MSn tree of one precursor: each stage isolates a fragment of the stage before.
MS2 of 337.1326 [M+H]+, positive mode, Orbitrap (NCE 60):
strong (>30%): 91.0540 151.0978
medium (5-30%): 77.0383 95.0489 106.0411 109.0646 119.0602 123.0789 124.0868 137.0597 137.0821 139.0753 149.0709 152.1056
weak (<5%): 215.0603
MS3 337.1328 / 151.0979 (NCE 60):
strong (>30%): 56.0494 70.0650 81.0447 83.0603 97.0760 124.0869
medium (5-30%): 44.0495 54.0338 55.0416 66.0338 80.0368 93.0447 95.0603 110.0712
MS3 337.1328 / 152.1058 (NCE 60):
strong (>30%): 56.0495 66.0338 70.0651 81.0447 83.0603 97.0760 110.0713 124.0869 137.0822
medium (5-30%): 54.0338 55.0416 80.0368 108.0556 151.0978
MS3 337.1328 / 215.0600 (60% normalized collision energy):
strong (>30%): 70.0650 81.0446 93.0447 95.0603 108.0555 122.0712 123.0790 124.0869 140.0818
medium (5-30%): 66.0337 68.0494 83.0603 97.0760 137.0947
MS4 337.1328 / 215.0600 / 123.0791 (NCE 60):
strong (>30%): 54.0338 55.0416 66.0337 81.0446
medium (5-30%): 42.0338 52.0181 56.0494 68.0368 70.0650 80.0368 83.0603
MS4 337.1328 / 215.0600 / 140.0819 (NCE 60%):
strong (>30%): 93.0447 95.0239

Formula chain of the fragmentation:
C15H21N4O3S+, minus C8H10O3S gives C7H11N4+
C15H21N4O3S+, minus C8H9O3S gives C7H12N4+
C15H21N4O3S+, minus C8H10O gives C7H11N4O2S+, minus CH2NO2S gives C6H9N3+
1. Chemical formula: C15H20N4O3S
2. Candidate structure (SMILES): COc1ccc(S(=O)(=O)NCc2nccc(N(C)C)n2)cc1C
